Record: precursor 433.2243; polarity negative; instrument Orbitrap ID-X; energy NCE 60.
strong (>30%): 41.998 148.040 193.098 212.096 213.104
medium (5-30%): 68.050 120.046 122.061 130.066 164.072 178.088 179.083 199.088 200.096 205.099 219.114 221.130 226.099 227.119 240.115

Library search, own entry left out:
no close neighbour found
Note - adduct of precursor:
[M-H]-
What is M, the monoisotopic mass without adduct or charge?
434.2318
Which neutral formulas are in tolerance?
C25H30N4O3 (-0.5 ppm), C16H32FN8O3P (-0.7 ppm), C15H36F2N6O2S2 (+1.5 ppm), C14H32F2N6O7 (+3.5 ppm), C22H37ClF2N2S (-4.2 ppm); 53 CHNOPSFCl formulas within 5 ppm
Formula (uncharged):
C25H30N4O3
Q: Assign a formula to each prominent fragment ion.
240.115 C14H14N3O-; 213.104 C13H13N2O-; 212.096 C13H12N2O-; 199.088 C12H11N2O-; 193.098 C10H13N2O2-; 148.040 C8H6NO2-; 68.050 C4H6N-; 41.998 CNO-
Diagnostic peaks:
41.998 = cyanate
Predicted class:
Carboxylic acids and derivatives
Putative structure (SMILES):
COc1cccc(CNC(=O)CN2CCC3(CC2)N=C(c2ccc(C)c(C)c2)C(=O)N3)c1
